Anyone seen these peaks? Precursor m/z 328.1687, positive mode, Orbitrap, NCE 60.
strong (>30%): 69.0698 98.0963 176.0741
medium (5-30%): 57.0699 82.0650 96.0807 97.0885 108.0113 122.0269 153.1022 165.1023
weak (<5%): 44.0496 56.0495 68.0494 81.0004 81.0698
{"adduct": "[M+H]+", "formula": "C15H25N3O3S", "diagnostic_ions": "57.0699 = butyl cation", "smiles": "CC(C)(C)c1ccc(=O)n(CC2CCN(S(C)(=O)=O)CC2)n1", "name": "6-tert-butyl-2-[(1-methanesulfonylpiperidin-4-yl)methyl]-2,3-dihydropyridazin-3-one"}
